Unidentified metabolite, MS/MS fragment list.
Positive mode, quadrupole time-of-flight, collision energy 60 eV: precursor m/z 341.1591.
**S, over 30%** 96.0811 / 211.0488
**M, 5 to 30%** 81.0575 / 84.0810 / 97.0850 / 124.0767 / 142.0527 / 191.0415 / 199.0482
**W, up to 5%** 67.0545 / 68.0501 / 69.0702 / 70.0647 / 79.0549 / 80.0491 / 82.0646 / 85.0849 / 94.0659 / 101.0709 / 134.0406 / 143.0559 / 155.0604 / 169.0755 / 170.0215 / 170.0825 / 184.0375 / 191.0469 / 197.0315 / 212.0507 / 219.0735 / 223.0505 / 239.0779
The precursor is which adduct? [M+H]+. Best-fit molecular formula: C16H19F3N4O. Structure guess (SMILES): CNC(=O)CN1CCC(Nc2ccc(C#N)c(C(F)(F)F)c2)CC1.
